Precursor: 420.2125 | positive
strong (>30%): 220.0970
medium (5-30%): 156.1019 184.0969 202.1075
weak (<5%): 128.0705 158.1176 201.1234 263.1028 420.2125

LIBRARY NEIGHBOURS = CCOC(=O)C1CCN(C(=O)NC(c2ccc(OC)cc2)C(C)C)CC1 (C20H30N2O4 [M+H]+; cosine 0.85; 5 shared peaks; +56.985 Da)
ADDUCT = [M+H]+
FORMULA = C21H29N3O6
SMILES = CCOC(=O)C1CCN(C(=O)NC2CC(=O)N(c3ccc(OC)c(OC)c3)C2)CC1
INSTRUMENT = Orbitrap ID-X
COLLISION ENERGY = NCE 30%
